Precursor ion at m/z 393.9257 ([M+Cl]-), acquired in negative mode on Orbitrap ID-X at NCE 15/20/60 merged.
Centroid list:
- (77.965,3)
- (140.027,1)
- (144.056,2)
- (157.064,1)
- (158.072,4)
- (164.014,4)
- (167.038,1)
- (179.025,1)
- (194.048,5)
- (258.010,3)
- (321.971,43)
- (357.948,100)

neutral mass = 358.9568
precursor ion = C9H11Cl3N3O4S2-
formula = C9H11Cl2N3O4S2
rdbe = 5
smiles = Clc1cc2c(cc1S(N)(=O)=O)S(=O)(=O)N(C)C(CCl)N2
name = methyclothiazide
